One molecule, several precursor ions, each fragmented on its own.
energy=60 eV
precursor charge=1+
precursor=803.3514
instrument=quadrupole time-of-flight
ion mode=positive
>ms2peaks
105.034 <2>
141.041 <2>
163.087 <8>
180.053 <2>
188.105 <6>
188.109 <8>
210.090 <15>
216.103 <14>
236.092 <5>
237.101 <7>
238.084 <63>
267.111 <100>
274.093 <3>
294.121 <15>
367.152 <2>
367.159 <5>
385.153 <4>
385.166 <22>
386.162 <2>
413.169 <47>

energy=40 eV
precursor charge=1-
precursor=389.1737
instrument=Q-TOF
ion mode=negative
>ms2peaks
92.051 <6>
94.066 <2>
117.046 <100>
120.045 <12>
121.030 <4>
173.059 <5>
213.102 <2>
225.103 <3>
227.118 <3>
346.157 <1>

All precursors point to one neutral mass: 390.1811 from 803.3514 as [2M+Na]+, 390.1810 from 389.1737 as [M-H]-.
1. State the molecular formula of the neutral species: C21H22N6O2
2. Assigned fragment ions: from the [2M+Na]+ precursor, 267.111 C14H16N2NaO2+, 238.084 C13H13NNaO2+, 216.103 C13H14NO2+, 210.090 C12H13NNaO+, 163.087 C9H11N2O+
3. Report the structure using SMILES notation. O=C(NCc1nnnn1-c1ccccc1)C1CCCCN1C(=O)c1ccccc1
